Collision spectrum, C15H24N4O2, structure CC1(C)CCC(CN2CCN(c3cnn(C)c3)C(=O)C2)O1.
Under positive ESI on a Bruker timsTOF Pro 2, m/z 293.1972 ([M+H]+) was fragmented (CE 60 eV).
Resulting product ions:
#mass/charge	rel_int
95.0607	100
124.0872	81
83.0602	53
108.0559	48
110.0710	47
96.0559	44
97.0760	37
68.0492	31
